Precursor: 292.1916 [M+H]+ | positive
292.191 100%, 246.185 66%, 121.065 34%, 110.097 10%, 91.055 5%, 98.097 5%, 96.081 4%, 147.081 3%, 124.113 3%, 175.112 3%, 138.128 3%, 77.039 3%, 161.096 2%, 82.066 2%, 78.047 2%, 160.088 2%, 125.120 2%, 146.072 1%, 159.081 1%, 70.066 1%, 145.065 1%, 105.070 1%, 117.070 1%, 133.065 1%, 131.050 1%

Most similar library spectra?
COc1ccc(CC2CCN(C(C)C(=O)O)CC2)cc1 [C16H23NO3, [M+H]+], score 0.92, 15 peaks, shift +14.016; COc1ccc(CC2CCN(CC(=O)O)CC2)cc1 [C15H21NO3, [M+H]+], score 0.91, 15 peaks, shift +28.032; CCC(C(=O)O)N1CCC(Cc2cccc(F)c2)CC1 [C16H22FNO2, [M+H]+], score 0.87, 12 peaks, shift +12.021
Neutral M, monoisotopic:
291.1834
Neutral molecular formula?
C17H25NO3
Elemental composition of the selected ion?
C17H26NO3+
Major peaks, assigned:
246.185 C16H24NO+; 121.065 C8H9O+; 110.097 C7H12N+; 98.097 C6H12N+; 91.055 C7H7+
What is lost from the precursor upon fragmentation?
CH2O2 (formic acid (or H2O + CO)) to 246.185
Structural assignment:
CCC(C(=O)O)N1CCC(Cc2ccc(OC)cc2)CC1
Exam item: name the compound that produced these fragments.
2-{4-[(4-methoxyphenyl)methyl]piperidin-1-yl}butanoic acid
Instrument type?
Bruker timsTOF Pro 2
Which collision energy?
stepped 20/40/60 eV
